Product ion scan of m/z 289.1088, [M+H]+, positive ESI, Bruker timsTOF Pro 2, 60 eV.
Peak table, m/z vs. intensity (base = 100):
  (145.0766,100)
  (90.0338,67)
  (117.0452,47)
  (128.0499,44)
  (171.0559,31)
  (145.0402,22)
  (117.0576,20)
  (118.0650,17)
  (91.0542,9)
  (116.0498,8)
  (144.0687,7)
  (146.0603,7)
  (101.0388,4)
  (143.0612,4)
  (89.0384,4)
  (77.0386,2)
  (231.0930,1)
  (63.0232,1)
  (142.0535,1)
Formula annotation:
C17H12N4O
Canonical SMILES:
O=C(Nc1ccc2ncccc2c1)c1cccc2cn[nH]c12
